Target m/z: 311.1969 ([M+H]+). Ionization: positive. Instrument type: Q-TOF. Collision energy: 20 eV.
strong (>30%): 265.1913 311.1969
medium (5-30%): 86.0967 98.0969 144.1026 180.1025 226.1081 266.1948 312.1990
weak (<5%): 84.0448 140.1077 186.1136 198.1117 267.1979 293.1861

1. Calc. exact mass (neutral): 310.1893
2. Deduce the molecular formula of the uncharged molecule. C16H26N2O4
3. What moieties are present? carboxylic acid, amide, lactam
4. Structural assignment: CC(C)CN1CC(C(=O)NC2(C(=O)O)CCCCC2)CC1=O
